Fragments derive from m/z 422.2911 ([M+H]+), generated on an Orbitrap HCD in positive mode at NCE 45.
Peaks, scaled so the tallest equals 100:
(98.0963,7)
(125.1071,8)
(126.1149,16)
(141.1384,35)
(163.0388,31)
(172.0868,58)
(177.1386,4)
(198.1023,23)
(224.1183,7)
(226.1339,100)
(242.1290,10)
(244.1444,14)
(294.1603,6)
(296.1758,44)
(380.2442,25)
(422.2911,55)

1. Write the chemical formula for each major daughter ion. 380.2442 C22H30N5O+; 296.1758 C18H22N3O+; 244.1444 C14H18N3O+; 226.1339 C14H16N3+; 198.1023 C12H12N3+; 172.0868 C10H10N3+; 141.1384 C8H17N2+; 126.1149 C7H14N2+
2. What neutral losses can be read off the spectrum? C3H6 (propene) to 380.2442
3. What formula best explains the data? C25H35N5O
4. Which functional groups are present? tertiary amine, aniline nitrogen, benzene ring, piperidine, piperazine, alkyne
5. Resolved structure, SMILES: Cc1nnc(N2CCC(OCC#CCN3CCN(C(C)C)CC3)CC2)c2ccccc12
6. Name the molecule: 1-methyl-4-[4-({4-[4-(propan-2-yl)piperazin-1-yl]but-2-yn-1-yl}oxy)piperidin-1-yl]phthalazine
